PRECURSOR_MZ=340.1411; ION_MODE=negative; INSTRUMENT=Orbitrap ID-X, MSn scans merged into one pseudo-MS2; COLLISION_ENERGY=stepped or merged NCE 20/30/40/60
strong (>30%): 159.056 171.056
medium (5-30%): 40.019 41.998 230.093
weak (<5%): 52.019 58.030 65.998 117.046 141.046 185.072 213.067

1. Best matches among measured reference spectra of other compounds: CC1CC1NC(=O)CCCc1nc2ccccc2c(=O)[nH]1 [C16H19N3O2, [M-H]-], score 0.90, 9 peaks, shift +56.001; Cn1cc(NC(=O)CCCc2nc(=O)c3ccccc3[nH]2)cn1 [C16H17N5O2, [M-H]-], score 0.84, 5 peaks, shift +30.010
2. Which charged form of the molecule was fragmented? [M-H]-
3. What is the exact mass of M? 341.1488
4. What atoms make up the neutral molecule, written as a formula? C17H19N5O3
5. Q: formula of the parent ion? C17H18N5O3-
6. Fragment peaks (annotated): 230.093 C12H12N3O2-; 213.067 C12H9N2O2-; 185.072 C11H9N2O-; 171.056 C10H7N2O-; 159.056 C9H7N2O-; 65.998 C3NO-; 41.998 CNO-; 40.019 C2H2N-
7. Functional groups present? amide; benzene ring; pyrimidine
8. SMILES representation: Cc1noc(CCNC(=O)CCCc2nc(=O)c3ccccc3[nH]2)n1
